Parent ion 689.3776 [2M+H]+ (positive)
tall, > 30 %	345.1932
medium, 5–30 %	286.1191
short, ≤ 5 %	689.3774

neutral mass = 344.1848
formula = C18H24N4O3
rdbe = 9
smiles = Cc1cc(C(=O)NC(C)C)ccc1NCc1cc(=O)n(C)c(=O)n1C
instrument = Bruker timsTOF Pro 2
collision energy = 20 eV
ccs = 252.7
